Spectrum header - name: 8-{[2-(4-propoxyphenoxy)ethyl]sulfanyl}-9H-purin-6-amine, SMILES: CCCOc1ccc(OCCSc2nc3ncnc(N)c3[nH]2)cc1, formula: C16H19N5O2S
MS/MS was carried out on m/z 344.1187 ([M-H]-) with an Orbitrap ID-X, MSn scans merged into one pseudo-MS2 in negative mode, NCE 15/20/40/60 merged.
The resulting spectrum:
strong (>30%): 57.9754 108.0211 151.0752 166.0184 192.0338
medium (5-30%): 65.0142 134.0467 344.1164
